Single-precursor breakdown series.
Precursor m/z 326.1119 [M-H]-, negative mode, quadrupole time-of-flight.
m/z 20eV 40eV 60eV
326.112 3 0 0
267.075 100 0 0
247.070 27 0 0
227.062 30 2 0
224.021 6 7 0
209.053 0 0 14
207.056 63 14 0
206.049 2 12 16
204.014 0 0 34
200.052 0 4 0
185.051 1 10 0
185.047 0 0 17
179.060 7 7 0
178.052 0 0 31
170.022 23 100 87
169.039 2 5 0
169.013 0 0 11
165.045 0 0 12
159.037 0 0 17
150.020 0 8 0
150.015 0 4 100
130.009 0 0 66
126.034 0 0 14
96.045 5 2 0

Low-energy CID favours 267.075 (C13H10F3N2O-), whereas high-energy CID favours 150.015 (C8H2F2N-).
For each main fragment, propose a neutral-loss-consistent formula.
267.075 C13H10F3N2O-; 227.062 C13H8FN2O-; 209.053 C10H7F2N2O-; 204.014 C10H2F2N2O-; 185.051 C11H6FN2-; 170.022 C8H3F3N-; 159.037 C9H4FN2-; 150.015 C8H2F2N-
Elemental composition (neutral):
C15H16F3N3O2
Proposed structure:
N#Cc1cc(N2CCCC(O)(CC(N)=O)C2)ccc1C(F)(F)F
